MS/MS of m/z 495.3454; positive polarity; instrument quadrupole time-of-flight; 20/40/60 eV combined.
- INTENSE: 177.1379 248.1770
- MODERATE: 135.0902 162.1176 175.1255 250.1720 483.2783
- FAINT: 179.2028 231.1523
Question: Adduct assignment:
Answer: [2M+H]+
Question: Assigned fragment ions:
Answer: 248.1770 C14H22N3O+; 177.1379 C11H17N2+; 135.0902 C8H11N2+
Question: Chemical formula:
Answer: C14H21N3O
Question: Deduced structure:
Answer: CC1CN(C)c2ccccc2N(C(=O)C(C)N)C1
